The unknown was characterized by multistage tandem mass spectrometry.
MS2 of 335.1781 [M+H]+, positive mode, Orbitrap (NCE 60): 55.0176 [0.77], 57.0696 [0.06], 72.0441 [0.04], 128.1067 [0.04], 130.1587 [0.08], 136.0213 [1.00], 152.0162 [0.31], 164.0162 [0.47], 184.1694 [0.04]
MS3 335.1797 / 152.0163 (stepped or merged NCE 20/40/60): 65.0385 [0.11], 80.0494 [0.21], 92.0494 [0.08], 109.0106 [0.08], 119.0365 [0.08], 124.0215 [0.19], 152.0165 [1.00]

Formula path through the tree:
C18H27N2O2S+, minus C11H21NO gives C7H6NOS+
1. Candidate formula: C18H26N2O2S
2. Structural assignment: O=C(CCn1c(=O)sc2ccccc21)N(CCCC)CCCC
